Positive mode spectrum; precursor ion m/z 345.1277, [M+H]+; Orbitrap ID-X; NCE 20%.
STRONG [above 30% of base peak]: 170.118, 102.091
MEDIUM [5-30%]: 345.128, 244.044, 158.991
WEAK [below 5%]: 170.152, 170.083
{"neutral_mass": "344.1206", "formula": "C15H21FN2O4S", "precursor_ion": "C15H22FN2O4S+", "fragments": "244.044 C10H11FNO3S+, 170.118 C9H16NO2+, 102.091 C5H12NO+", "groups": "amide; sulfonamide; benzene ring; morpholine; aryl fluoride", "smiles": "CC1CN(C(=O)CCCNS(=O)(=O)c2ccc(F)cc2)CCO1"}
